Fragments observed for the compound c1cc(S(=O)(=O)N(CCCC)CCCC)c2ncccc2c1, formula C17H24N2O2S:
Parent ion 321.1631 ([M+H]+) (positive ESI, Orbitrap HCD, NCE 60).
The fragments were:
ABUNDANT: m/z 86.096 [C5H12N+],128.049 [C9H6N+],146.060
LESS ABUNDANT: m/z 44.049,57.070 [C4H9+],72.080 [C4H10N+],121.064,128.143 [C8H18N+],159.091,160.021,192.011 [C9H6NO2S+]
LOW ABUNDANCE: m/z 91.054,129.057 [C9H7N+],130.065 [C9H8N+],177.024,210.022
